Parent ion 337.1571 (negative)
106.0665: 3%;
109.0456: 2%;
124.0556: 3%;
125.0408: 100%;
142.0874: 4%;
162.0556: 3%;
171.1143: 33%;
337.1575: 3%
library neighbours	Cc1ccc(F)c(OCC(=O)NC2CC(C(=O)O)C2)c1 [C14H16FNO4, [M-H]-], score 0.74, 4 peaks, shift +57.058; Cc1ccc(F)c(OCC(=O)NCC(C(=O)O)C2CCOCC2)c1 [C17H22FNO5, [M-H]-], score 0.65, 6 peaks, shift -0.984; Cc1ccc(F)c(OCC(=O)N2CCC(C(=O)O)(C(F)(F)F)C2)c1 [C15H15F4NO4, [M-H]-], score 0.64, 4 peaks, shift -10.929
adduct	[M-H]-
neutral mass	338.1642
formula	C17H23FN2O4
fragments	171.1143 C8H15N2O2-; 142.0874 C7H12NO2-; 125.0408 C7H6FO-; 124.0556 C7H7FN-; 106.0665 C7H8N-
groups	carboxylic acid, amide, tertiary amine, benzene ring, piperidine, aryl fluoride
smiles	N1(C(=O)COc2cc(C)ccc2F)CCC(N(C)CC(=O)O)CC1
name	2-({1-[2-(2-fluoro-5-methylphenoxy)acetyl]piperidin-4-yl}(methyl)amino)acetic acid
instrument	Bruker timsTOF Pro 2
collision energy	40 eV
ccs	179.7
